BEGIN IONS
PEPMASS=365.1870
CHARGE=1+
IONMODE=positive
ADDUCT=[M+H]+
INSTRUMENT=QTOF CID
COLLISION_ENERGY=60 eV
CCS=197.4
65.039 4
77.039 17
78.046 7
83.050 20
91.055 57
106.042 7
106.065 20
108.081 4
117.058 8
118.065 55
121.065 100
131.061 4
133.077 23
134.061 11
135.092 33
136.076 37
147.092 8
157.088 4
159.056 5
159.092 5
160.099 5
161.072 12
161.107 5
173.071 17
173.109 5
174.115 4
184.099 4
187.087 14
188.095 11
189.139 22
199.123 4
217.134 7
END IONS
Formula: C22H24N2O3. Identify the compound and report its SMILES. COc1cccc(CC(=O)N2CCc3ccc(NC(=O)C4(C)CC4)cc32)c1.
